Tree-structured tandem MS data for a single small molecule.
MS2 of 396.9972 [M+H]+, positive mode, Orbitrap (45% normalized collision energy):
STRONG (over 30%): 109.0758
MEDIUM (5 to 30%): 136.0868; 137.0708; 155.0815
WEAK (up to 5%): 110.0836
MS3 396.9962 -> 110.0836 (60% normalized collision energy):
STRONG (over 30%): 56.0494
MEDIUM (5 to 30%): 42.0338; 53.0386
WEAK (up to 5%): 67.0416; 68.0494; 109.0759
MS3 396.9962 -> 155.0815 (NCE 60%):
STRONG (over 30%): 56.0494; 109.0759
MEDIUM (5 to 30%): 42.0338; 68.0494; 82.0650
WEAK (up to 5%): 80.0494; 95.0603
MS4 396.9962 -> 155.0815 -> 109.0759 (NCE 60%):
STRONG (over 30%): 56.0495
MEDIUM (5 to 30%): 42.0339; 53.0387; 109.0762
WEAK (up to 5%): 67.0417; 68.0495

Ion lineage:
C14H14BrN4O3S+ -(C8H4BrN2O3S)-> C6H10N2+
Q: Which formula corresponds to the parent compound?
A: C14H13BrN4O3S
Q: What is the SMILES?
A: Cc1c(CC(=O)NS(=O)(=O)c2cc(Br)cc(C#N)c2)cnn1C
